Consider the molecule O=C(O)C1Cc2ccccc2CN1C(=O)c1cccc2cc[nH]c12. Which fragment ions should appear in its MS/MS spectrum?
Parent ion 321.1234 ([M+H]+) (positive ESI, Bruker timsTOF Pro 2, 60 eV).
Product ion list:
89.0385 18 C7H5+
116.0499 100 C8H6N+
144.0448 13 C9H6NO+
